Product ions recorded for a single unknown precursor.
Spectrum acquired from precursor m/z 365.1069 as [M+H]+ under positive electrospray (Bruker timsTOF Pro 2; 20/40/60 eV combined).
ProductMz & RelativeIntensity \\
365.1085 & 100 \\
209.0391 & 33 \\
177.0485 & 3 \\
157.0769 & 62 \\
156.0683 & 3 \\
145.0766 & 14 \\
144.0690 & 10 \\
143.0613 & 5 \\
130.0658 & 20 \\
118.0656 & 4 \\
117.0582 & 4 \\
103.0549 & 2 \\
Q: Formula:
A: C19H16N4O2S
Q: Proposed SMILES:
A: O=S(=O)(Nc1ccc(-c2ccc[nH]2)cc1)c1cnn(-c2ccccc2)c1
